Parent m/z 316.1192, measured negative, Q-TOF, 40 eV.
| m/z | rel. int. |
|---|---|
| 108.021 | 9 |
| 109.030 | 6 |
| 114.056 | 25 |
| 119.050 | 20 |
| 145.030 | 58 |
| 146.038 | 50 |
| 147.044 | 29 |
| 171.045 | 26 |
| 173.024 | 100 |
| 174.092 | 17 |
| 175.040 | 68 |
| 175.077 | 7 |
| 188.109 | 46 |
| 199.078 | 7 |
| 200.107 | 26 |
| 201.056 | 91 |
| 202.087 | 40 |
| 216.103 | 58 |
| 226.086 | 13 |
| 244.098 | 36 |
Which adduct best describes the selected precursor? [M-H]-
Molecule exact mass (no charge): 317.1263
Annotate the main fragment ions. 216.103 C13H14NO2-, 201.056 C12H9O3-, 175.040 C10H7O3-, 173.024 C10H5O3-, 145.030 C9H5O2-
Provide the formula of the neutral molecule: C17H19NO5
How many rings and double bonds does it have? 9
Identify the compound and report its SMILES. O=C(O)C1CCCN1C(=O)C1CC1c1ccc2c(c1)OCCO2
